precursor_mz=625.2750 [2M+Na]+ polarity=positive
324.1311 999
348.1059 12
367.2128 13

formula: C16H19N3O3
precursor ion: C32H38N6NaO6+
fragments: 324.1311 C16H19N3NaO3+
instrument: Bruker timsTOF Pro 2
collision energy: 40 eV
ccs: 244.2
